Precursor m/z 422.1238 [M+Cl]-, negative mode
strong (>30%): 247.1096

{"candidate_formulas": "C18H21N5O5 (+0.3 ppm), C20H31Cl2NS (-2.7 ppm), C12H22N9O4P (+3.0 ppm), C21H20F3N3O (-3.7 ppm); 45 CHNOPSFCl formulas within 5 ppm", "formula": "C18H21N5O5", "groups": "amide, urea, benzene ring, piperidine", "smiles": "Cc1noc(CNC(=O)N2CCC(C(=O)Nc3ccc4c(c3)OCO4)CC2)n1", "instrument": "Orbitrap ID-X", "collision_energy": "NCE 20%"}
